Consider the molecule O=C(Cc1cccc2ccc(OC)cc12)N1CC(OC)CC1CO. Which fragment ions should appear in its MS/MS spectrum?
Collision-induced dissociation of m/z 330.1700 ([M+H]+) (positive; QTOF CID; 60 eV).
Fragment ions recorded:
strong (>30%): 128.063 156.058 171.082
medium (5-30%): 82.066 115.055 141.071
weak (<5%): 80.050 100.076 102.047 127.055
